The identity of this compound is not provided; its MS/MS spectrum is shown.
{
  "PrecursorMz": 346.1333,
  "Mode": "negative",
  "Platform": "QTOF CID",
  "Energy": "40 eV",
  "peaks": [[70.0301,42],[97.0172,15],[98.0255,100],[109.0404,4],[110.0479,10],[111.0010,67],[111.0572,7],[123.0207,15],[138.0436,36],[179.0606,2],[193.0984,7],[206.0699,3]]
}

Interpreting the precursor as [M-H]- gives M = 346.1333 + 1.0073, i.e. 347.1406 Da.
Elemental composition C18H22ClN3O2 (+1.5 ppm, RDBE 9), picked from 63 formulas within 10 ppm.
Candidate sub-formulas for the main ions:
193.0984 C10H13N2O2-, loss of C8H8ClN
123.0207 C5H3N2O2-, loss of C13H18ClN
111.0572 C5H7N2O-, loss of C13H14ClNO
111.0010 C6H4Cl-, loss of C12H17N3O2
70.0301 C3H4NO-, loss of C15H17ClN2O
Cleaved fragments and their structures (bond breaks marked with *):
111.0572 *Nc1c(C)noc1C
111.0010 *c1ccc(Cl)cc1
Compound: 2-(4-chlorophenyl)-N-(3,5-dimethyl-1,2-oxazol-4-yl)azepane-1-carboxamide. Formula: C18H22ClN3O2. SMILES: Cc1noc(C)c1NC(=O)N1CCCCCC1c1ccc(Cl)cc1.
